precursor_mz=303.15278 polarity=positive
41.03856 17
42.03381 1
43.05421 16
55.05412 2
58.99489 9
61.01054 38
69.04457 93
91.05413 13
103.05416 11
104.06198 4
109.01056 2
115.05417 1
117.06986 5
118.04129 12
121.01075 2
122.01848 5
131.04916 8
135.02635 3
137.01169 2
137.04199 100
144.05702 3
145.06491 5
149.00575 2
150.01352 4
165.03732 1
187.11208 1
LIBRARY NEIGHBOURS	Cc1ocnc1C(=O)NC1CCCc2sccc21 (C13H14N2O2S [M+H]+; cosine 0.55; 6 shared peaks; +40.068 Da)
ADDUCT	[M+H]+
FORMULA	C17H22N2OS
FRAGMENTS	137.04199 C8H9S+; 131.04916 C9H7O+; 118.04129 C8H6O+; 103.05416 C8H7+; 91.05413 C7H7+; 69.04457 C3H5N2+; 43.05421 C3H7+; 41.03856 C3H5+
RDBE	8
SMILES	CCCCCOc1ccccc1C(=CSC)n1ccnc1
NAME	Neticonazole
INSTRUMENT	Orbitrap ID-X
COLLISION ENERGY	NCE 60
